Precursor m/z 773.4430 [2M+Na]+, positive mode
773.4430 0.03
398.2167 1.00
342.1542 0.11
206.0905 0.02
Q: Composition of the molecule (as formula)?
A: C19H29N5O3
Q: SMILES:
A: COC1CC(c2nnc(C)o2)N(C(=O)c2cc(C(C)C)n(C(C)(C)C)n2)C1
Q: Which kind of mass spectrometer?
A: Bruker timsTOF Pro 2
Q: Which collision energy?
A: 20/40/60 eV combined
Q: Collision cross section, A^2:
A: 284.2
